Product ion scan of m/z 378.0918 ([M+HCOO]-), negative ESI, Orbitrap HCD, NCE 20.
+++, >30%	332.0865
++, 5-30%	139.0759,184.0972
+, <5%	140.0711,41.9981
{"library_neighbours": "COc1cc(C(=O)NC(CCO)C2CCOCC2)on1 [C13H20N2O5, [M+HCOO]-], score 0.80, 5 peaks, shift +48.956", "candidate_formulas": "C12H25Cl2NO3S (+1.1 ppm), C15H18ClF2NO3 (-2.2 ppm), C16H13F2N3O3 (+3.3 ppm); 36 CHNOPSFCl formulas within 5 ppm", "formula": "C15H18ClF2NO3", "fragments": "332.0865 C15H17ClF2NO3-; 184.0972 C9H14NO3-; 140.0711 C7H10NO2-; 139.0759 C8H11O2-; 41.9981 CNO-", "neutral_losses": "CH2O2 (formic acid from the adduct) to 332.0865", "smiles": "O=C(NC(CCO)C1CCOCC1)c1cc(F)c(F)cc1Cl"}
